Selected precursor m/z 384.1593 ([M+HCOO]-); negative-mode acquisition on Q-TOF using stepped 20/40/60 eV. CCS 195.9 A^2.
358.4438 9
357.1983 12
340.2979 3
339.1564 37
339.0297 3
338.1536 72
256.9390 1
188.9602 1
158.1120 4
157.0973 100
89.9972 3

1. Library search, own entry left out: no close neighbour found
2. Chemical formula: C16H25N3O3S
3. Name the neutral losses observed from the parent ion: CH2O2 (formic acid from the adduct) to 338.1536
4. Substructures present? amide; methoxy; urea; piperazine; thiophene
5. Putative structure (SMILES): COCC(=O)N1CCN(C(=O)NC(C)c2cc(C)sc2C)CC1
